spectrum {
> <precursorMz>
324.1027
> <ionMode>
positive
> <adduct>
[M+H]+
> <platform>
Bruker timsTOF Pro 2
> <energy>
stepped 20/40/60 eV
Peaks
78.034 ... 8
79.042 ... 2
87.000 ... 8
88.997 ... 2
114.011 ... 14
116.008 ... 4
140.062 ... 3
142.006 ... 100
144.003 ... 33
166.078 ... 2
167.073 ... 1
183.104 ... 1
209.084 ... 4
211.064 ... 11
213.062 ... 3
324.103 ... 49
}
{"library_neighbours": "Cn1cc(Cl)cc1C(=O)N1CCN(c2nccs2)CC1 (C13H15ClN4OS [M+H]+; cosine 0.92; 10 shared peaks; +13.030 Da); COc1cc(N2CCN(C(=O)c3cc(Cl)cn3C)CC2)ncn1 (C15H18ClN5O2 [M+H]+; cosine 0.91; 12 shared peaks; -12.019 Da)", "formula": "C14H15ClFN5O", "smiles": "Cn1cc(Cl)cc1C(=O)N1CCN(c2cc(F)ncn2)CC1"}
